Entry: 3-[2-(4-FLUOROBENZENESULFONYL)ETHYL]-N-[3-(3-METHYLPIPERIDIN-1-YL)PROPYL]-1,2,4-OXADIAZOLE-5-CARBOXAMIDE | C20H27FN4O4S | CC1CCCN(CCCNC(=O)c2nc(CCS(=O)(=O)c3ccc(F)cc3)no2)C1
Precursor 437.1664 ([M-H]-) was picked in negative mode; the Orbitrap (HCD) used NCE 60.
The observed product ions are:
<m_z>41.9980 95.0297 158.9908</m_z>
<height>100 10 6</height>
